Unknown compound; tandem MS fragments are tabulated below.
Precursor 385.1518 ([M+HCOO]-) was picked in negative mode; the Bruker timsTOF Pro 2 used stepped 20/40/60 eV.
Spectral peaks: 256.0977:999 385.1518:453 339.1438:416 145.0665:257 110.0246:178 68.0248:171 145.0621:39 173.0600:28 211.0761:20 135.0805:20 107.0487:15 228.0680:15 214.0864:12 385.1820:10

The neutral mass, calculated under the [M+HCOO]- assumption, is 385.1518 - 44.9982 = 340.1536 Da.
My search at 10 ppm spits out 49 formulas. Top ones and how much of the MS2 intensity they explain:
C18H20N4O3 +0.2 ppm, 100%
C16H22F2N4S +0.8 ppm, 100%
C11H20N10OS -1.8 ppm, 100%
C12H21N8O2P +3.2 ppm, 100%
C16H17FN8 -7.1 ppm, 100%
Fragments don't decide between C18H20N4O3 and C16H17FN8 here. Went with C18H20N4O3 (+0.2 ppm, RDBE 11).
Product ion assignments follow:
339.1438 C18H19N4O3-, loss of formic acid from the adduct (CH2O2)
256.0977 C15H14NO3-, loss of C4H7N3O2
145.0665 C10H9O-, loss of C9H12N4O4
110.0246 C5H4NO2-, loss of C14H17N3O3
68.0248 C2H2N3-, loss of C17H19NO5
Pretty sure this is Cc1c(C(=O)N2CCC(O)(Cn3ccnn3)C2)oc2c(C)cccc12 - formula checks out as C18H20N4O3.
